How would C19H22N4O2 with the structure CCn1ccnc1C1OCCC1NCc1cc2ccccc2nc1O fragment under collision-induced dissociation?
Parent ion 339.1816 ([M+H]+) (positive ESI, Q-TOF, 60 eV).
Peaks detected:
strong (>30%): 130.0659 [C9H8N+] 158.0608 [C10H8NO+]
medium (5-30%): 103.0549 109.0768 [C6H9N2+] 115.0548 128.0504 [C9H6N+] 137.0719 [C7H9N2O+] 137.1086 [C8H13N2+] 162.1035 [C9H12N3+]
weak (<5%): 77.0389 [C6H5+] 81.0454 [C4H5N2+] 164.1187 [C9H14N3+]
Ion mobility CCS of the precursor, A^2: 179.3
